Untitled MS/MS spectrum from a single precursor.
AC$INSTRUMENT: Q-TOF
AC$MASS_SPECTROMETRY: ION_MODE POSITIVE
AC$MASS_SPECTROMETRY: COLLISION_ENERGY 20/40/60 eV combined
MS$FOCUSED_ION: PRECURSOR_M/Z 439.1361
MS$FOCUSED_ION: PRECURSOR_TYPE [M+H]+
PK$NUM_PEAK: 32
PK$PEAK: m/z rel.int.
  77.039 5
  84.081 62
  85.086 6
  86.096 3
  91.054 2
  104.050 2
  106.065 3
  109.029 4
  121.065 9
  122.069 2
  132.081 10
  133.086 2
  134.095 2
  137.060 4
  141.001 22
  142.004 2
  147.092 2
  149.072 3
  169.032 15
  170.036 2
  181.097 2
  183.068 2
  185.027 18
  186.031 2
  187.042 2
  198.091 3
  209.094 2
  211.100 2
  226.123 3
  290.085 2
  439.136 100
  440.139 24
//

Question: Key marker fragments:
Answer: 84.081 = tetrahydropyridinium (piperidine type), 77.039 = phenyl
Question: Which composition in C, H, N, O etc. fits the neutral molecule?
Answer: C20H26N2O5S2
Question: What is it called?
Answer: 4-ethoxy-N-[2-methyl-5-(piperidine-1-sulfonyl)phenyl]benzene-1-sulfonamide
Question: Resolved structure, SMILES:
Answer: CCOc1ccc(S(=O)(=O)Nc2cc(S(=O)(=O)N3CCCCC3)ccc2C)cc1
